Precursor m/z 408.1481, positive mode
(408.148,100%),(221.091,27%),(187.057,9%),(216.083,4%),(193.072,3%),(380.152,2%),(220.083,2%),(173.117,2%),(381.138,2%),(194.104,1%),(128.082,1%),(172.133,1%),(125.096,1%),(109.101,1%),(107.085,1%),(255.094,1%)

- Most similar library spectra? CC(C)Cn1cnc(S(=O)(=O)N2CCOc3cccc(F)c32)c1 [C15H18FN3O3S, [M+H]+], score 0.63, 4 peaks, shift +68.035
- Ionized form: [M+H]+
- what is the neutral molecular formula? C18H19F2N5O4
- Which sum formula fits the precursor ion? C18H20F2N5O4+
- Note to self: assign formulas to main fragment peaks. 187.057 C9H9F2O2+
- What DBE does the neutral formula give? 11
- Resolved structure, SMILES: COc1cc(OC)c(F)c(COc2cnc(Nc3cnn(CCO)c3)nc2)c1F
- Instrument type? Orbitrap ID-X
- Which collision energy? NCE 20%
